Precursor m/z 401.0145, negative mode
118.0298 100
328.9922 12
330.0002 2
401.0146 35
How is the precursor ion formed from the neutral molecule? [M-H]-
What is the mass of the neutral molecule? 402.0215
Which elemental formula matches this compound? C18H15BrN2O4
Can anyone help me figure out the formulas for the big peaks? 328.9922 C15H10BrN2O2-, 118.0298 C7H4NO-
What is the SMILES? CC(Oc1ccc(C#N)cc1)C(=O)Nc1cc2c(cc1Br)OCCO2
Which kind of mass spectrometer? Bruker timsTOF Pro 2
CE: 20 eV
CCS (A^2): 188.3
